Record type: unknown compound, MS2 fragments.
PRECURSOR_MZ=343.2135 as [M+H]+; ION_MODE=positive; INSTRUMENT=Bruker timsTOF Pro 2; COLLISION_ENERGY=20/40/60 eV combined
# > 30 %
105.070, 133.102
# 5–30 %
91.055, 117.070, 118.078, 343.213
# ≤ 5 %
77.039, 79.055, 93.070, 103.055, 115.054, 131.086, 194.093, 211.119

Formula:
C19H26N4O2
Canonical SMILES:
CC(C)c1ccc(CN2CCN(c3cc(=O)n(C)c(=O)[nH]3)CC2)cc1
